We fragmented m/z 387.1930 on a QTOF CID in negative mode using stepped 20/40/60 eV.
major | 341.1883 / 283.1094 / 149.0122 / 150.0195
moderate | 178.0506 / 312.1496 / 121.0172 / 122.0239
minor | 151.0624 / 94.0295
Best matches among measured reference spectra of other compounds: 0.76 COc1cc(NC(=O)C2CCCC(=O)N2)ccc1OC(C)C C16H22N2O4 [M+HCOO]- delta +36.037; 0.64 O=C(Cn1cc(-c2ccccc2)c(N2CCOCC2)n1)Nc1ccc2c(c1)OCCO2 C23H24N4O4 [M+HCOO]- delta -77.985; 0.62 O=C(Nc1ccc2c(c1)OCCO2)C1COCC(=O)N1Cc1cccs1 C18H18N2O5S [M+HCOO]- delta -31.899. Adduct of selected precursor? [M+HCOO]-. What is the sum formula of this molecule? C20H26N2O3. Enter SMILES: CCOc1ccc(NC(=O)CNc2cc(C)ccc2C)cc1OCC. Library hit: N-(3,4-diethoxyphenyl)-2-[(2,5-dimethylphenyl)amino]acetamide.
